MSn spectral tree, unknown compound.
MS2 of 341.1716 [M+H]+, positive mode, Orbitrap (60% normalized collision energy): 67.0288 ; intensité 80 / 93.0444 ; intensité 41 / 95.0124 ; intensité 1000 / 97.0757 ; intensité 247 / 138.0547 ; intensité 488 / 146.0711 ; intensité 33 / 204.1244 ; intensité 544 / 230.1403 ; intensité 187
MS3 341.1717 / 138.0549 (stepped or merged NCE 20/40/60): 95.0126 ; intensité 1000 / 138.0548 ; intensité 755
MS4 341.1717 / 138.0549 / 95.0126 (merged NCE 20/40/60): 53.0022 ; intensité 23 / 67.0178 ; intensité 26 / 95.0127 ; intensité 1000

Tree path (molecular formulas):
C17H21N6O2+, minus C10H13N5 gives C7H8NO2+, minus C2H5N gives C5H3O2+
Question: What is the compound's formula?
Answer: C17H20N6O2
Question: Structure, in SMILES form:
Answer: c1(C)cc(C)nn1-c1cc(NCCNC(=O)c2ccco2)nc(C)n1
